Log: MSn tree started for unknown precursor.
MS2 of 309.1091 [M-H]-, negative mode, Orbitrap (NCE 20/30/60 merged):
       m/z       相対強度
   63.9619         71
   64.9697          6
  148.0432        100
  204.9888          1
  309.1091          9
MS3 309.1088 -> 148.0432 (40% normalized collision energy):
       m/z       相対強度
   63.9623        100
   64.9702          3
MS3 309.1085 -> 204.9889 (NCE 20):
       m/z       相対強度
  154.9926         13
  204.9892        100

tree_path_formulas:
C12H19F2N2O3S- -(C7H9F2NO)-> C5H10NO2S-
formula	C12H20F2N2O3S
smiles	O=C(NC1CCC(F)(F)CC1)N1CCCS(=O)(=O)CC1
